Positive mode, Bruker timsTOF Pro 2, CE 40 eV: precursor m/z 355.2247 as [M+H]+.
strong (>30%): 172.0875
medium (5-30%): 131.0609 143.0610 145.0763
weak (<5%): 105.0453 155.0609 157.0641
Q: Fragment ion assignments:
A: 172.0875 C10H10N3+; 143.0610 C9H7N2+; 131.0609 C8H7N2+; 105.0453 C6H5N2+
Q: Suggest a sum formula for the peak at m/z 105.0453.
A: C6H5N2+
Q: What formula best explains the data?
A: C19H26N6O
Q: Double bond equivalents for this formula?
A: 10
Q: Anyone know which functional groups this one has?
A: tertiary amine; urea; pyridine; piperidine; pyrazole
Q: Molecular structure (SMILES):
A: CC(C)N1C(=O)NC2CN(Cc3cn(C)nc3-c3cccnc3)CCC21
